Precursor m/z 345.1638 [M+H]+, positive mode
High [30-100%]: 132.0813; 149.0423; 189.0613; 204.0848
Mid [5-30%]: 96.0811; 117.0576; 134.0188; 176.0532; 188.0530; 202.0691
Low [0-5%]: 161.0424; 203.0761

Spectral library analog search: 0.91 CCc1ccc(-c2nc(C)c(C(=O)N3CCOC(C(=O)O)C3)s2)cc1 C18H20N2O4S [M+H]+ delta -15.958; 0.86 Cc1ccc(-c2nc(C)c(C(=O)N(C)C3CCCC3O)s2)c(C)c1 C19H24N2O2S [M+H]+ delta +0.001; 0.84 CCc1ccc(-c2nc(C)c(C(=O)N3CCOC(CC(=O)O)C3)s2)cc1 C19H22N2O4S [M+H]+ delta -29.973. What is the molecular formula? C19H24N2O2S. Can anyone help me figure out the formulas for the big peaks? 204.0848 C12H14NS+; 203.0761 C12H13NS+; 202.0691 C12H12NS+; 189.0613 C11H11NS+; 188.0530 C11H10NS+; 176.0532 C10H10NS+; 96.0811 C6H10N+. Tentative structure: CCc1ccc(-c2nc(C)c(C(=O)N(C)C3CCCC3O)s2)cc1. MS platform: Bruker timsTOF Pro 2. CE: 60 eV. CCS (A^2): 188.8.
